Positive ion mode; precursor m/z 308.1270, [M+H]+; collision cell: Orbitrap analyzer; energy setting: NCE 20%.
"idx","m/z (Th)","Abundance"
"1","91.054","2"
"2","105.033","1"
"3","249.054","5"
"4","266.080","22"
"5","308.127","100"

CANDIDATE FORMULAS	C14H17F4NO2 (+0.6 ppm), C14H18ClN5O (-0.9 ppm), C8H19F2N3O7 (+2.0 ppm), C12H22FN3OS2 (+2.9 ppm), C9H18ClF4N5 (+3.4 ppm); 20 CHNOPSFCl formulas within 5 ppm
FORMULA	C14H17F4NO2
NEUTRAL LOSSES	C3H6 (propene) to 266.080
DIAGNOSTIC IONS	91.054 = benzyl/tropylium
SMILES	CC(C)NC(=O)c1ccc(COCC(F)(F)C(F)F)cc1
